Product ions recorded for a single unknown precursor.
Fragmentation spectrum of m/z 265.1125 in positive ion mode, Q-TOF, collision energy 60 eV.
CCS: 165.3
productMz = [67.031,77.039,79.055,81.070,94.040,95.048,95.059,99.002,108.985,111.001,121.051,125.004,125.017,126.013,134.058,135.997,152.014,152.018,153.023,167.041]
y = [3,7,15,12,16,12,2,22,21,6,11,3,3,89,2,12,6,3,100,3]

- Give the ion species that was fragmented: [M+H]+
- Neutral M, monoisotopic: 264.1045
- Which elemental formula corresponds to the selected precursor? C12H17N4OS+
- Fragment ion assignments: 153.023 C5H5N4S+, 135.997 C5H2N3S+, 95.048 C6H7O+, 81.070 C6H9+, 79.055 C6H7+
- Which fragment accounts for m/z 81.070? C6H9+
- The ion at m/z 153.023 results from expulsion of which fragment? C7H12O
- Formula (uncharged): C12H16N4OS
- Equivalents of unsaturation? 7
- Key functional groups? methoxy, thioether, imidazole, pyrimidine
- Translate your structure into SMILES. COC1CCCC(Sc2nc3ncncc3[nH]2)C1
